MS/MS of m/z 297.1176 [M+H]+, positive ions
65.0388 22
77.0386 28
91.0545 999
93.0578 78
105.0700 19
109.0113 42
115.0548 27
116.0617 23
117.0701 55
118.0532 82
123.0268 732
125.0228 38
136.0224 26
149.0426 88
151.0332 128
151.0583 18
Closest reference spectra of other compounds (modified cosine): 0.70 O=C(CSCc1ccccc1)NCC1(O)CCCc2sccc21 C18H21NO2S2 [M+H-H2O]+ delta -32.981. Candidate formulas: C16H16N4S (+2.6 ppm), C13H14F2N4O2 (+6.2 ppm), C10H21ClN4O2S (+10.0 ppm); 33 CHNOPSFCl formulas within 10 ppm. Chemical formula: C16H16N4S. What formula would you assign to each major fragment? 149.0426 C9H9S+, 117.0701 C9H9+, 91.0545 C7H7+. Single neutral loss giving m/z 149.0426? C7H8N4. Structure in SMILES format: c1ccc(CCCSc2nnnn2-c2ccccc2)cc1. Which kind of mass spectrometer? Bruker timsTOF Pro 2. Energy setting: 40 eV. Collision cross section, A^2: 164.4.
